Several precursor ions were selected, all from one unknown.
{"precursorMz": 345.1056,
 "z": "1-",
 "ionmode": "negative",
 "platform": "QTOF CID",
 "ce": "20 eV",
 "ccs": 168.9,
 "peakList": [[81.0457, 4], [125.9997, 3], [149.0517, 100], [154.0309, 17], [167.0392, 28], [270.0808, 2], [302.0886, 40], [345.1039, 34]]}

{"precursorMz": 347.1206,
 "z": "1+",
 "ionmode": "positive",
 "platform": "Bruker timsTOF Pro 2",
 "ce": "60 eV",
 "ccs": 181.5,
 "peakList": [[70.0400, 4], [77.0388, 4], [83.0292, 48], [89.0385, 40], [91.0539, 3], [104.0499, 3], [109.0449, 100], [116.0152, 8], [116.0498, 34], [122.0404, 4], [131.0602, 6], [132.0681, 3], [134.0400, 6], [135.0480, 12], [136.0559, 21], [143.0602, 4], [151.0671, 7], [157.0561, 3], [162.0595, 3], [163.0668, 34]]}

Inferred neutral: 346.1129 from 345.1056 as [M-H]-, 346.1133 from 347.1206 as [M+H]+
1. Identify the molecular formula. C14H15FN8S
2. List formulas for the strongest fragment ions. from the [M+H]+ precursor, 116.0152 C2H4N4S+, 109.0449 C7H6F+, 91.0539 C7H7+, 89.0385 C7H5+, 77.0388 C6H5+
3. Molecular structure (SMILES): Cc1ccc(F)c(-n2nnnc2CSc2nnc(N)n2C2CC2)c1
